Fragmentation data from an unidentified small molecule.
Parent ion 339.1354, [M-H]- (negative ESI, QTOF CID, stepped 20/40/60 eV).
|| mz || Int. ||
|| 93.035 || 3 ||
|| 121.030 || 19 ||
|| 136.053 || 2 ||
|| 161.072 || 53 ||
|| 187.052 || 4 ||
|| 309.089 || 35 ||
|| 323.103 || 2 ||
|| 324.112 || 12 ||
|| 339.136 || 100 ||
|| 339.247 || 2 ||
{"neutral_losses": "CH3 (a methyl radical) to 324.112", "formula": "C19H20N2O4", "name": "3,4-dimethoxy-2-methyl-N-(1-oxo-1,2,3,4-tetrahydroisoquinolin-6-yl)benzamide", "smiles": "COc1ccc(C(=O)Nc2ccc3c(c2)CCNC3=O)c(C)c1OC"}
